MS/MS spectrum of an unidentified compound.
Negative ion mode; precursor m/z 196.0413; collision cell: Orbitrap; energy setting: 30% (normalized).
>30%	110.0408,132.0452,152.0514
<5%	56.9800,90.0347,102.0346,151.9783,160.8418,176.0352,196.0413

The [M-H]- assignment implies a neutral mass of 196.0413 + 1.0073 = 197.0486 Da.
Candidate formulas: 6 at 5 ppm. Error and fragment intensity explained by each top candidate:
C6H13Cl2N3 -0.4 ppm, 28%
C9H8FNO3 -1.2 ppm, 96%
C4H9ClFN5O +3.1 ppm, 29%
C12H7NO2 +4.6 ppm, 28%
Note: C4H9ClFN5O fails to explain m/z 152.0514, but C9H8FNO3 accounts for it as C8H7FNO-.
In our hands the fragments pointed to C9H8FNO3: -1.2 ppm, RDBE 6.
Breaking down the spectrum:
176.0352 C9H6NO3-, loss of hydrogen fluoride (FH)
152.0514 C8H7FNO-, loss of carbon dioxide (CO2)
132.0452 C8H6NO-, loss of CHFO2
110.0408 C6H5FN-, loss of C3H2O3
Identity: 3-acetamido-4-fluorobenzoic acid, C9H8FNO3, structure CC(=O)Nc1cc(C(=O)O)ccc1F.
